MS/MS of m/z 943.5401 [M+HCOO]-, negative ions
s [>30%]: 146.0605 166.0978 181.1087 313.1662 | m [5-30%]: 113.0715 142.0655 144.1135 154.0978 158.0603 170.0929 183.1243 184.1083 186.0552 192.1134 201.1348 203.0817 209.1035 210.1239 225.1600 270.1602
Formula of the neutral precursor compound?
C48H70N10O7
Best-matching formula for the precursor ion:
C49H71N10O9-
Tentative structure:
C(C)(C)CC(N)C(=O)NC(C(=O)N1CCCC1C(=O)N1CCCC1C(=O)NC(Cc1ccccc1)C(=O)NC(Cc1c[nH]c2ccccc12)C(=O)NC(CCCCN)C(N)=O)C(C)CC
MS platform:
Orbitrap ID-X
Which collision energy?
NCE 60%
